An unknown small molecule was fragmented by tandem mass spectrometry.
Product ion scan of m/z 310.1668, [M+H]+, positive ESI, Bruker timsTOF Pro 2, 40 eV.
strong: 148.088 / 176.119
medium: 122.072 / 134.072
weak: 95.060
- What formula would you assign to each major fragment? 176.119 C10H14N3+; 148.088 C8H10N3+; 134.072 C7H8N3+; 122.072 C6H8N3+
- Which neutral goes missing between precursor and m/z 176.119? C7H6N2O
- Which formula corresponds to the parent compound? C17H19N5O
- What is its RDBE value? 11
- What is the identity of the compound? N-[1-(6-methylpyridazin-3-yl)piperidin-3-yl]-1,3-benzoxazol-2-amine
- Annotation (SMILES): N1(c2ccc(C)nn2)CCCC(Nc2nc3ccccc3o2)C1
